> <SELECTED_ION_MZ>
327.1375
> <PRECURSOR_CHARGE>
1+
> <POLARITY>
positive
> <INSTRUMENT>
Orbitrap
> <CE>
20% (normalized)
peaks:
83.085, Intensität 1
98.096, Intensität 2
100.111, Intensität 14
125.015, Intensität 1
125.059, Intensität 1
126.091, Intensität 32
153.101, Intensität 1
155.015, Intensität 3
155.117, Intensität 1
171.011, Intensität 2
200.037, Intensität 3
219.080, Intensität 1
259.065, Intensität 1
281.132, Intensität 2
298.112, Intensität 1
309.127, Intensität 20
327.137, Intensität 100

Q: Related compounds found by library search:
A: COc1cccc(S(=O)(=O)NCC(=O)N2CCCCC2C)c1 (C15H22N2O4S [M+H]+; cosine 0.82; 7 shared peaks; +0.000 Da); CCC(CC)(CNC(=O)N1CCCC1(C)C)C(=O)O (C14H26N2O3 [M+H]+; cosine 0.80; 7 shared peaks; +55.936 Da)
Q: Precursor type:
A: [M+H]+
Q: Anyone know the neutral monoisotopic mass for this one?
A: 326.1300
Q: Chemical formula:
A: C15H22N2O4S
Q: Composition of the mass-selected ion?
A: C15H23N2O4S+
Q: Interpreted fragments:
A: 309.127 C15H21N2O3S+; 126.091 C7H12NO+; 100.111 C6H14N+
Q: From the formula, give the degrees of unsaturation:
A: 6
Q: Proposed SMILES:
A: COc1cccc(S(=O)(=O)NCC(=O)N2CCCCCC2)c1
